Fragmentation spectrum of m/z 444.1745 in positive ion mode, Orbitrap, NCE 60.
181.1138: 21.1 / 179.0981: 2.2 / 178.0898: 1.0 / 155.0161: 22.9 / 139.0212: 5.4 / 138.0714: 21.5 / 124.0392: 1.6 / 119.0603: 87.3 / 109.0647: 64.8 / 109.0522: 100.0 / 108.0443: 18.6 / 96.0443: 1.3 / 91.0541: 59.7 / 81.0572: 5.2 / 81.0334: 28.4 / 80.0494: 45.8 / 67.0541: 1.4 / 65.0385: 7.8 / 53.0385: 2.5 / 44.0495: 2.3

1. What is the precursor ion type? [M+H]+
2. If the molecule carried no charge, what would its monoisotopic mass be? 443.1679
3. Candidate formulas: C23H26FN3O3S (-1.5 ppm), C21H26ClN7S (+3.0 ppm), C14H25F3N7O4P (+3.3 ppm); 96 CHNOPSFCl formulas within 5 ppm
4. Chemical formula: C23H26FN3O3S
5. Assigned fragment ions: 119.0603 C7H7N2+; 109.0522 C6H7NO+; 91.0541 C7H7+; 81.0334 C5H5O+; 80.0494 C5H6N+
6. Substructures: tertiary amine; aniline nitrogen; sulfonamide; benzene ring; piperazine; furan; aryl fluoride
7. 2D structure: Cc1ccc(S(=O)(=O)NCC(c2ccco2)N2CCN(c3ccccc3F)CC2)cc1
